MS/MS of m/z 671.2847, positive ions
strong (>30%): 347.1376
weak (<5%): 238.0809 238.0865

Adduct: [2M+Na]+
Neutral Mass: 324.1474
Formula: C19H20N2O3
Smiles: COC1CN(C(=O)c2ccc(C)c(NC(=O)c3ccccc3)c2)C1
Name: N-[5-(3-methoxyazetidine-1-carbonyl)-2-methylphenyl]benzamide
Instrument: Bruker timsTOF Pro 2
Collision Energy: 60 eV
Ccs: 263.9
